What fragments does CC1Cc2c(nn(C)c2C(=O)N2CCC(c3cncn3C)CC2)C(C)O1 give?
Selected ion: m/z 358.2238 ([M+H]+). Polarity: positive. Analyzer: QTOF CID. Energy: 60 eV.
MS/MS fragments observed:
80.0493 ... 18.0 [C5H6N+];
95.0602 ... 22.7 [C5H7N2+];
109.0767 ... 29.2 [C6H9N2+];
121.0764 ... 30.9 [C7H9N2+];
132.0681 ... 15.9 [C8H8N2+];
149.0715 ... 100.0 [C8H9N2O+];
164.0821 ... 22.5 [C8H10N3O+];
175.0873 ... 16.8 [C10H11N2O+]
Collision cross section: 198.7
